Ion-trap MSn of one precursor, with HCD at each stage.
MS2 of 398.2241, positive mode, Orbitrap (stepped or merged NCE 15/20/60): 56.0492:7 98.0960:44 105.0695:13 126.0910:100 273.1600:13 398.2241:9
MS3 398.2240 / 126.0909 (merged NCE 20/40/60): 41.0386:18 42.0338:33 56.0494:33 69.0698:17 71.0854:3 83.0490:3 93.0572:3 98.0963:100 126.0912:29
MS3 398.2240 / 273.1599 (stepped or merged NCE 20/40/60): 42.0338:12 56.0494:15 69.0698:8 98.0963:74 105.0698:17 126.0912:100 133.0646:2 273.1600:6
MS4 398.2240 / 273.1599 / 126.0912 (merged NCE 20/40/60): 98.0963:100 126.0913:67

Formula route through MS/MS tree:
C23H29FN3O2+, minus C16H17FN2O gives C7H12NO+
C23H29FN3O2+, minus C7H8FN gives C16H21N2O2+, minus C9H9NO gives C7H12NO+
{"adduct": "[M+H]+", "formula": "C23H28FN3O2", "smiles": "Cc1ccc(CNC(=O)C2(C)CCN(C(=O)Nc3ccc(C)c(F)c3)CC2)cc1", "name": "N1-(3-FLUORO-4-METHYLPHENYL)-4-METHYL-N4-[(4-METHYLPHENYL)METHYL]PIPERIDINE-1,4-DICARBOXAMIDE"}
